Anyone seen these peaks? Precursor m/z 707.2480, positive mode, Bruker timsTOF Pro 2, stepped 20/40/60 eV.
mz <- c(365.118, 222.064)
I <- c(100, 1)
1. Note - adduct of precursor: [2M+Na]+
2. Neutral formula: C18H16F2N4O
3. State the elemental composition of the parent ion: C36H32F4N8NaO2+
4. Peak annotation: 365.118 C18H16F2N4NaO+
5. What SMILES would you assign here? Cc1cc(NC(=O)NCc2ccc(F)c(F)c2)nn1-c1ccccc1
